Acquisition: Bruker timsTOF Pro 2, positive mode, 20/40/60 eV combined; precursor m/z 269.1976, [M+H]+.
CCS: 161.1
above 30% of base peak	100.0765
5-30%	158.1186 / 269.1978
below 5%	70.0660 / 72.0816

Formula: C13H24N4O2
Fragments: 158.1186 C8H16NO2+; 100.0765 C5H10NO+
Smiles: C(c1nnc(C)n1CC)N1CCOCC1CCOC
Name: 4-[(4-ethyl-5-methyl-4H-1,2,4-triazol-3-yl)methyl]-3-(2-methoxyethyl)morpholine
